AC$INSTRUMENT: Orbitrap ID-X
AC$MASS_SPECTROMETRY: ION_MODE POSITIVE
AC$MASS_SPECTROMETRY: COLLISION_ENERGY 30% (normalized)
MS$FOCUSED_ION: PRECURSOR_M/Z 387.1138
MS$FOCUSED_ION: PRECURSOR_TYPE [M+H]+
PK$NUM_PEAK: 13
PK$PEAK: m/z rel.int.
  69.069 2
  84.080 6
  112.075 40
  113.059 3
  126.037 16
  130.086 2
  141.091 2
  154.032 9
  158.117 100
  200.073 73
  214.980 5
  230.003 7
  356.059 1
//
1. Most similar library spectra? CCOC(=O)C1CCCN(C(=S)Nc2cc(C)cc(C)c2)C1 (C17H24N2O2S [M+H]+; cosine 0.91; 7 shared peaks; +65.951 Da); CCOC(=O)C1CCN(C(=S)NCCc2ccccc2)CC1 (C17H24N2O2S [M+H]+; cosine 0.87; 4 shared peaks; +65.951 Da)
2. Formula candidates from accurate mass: C17H23ClN2O4S (-0.5 ppm), C17H20ClF5O2 (-1.7 ppm), C12H17F3N4O7 (+4.1 ppm); 83 CHNOPSFCl formulas within 5 ppm
3. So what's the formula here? C17H23ClN2O4S
4. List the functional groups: ester; methoxy; aniline nitrogen; benzene ring; piperidine; aryl chloride
5. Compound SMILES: C(C)OC(=O)C1CCN(C(=S)Nc2cc(OC)c(Cl)cc2OC)CC1
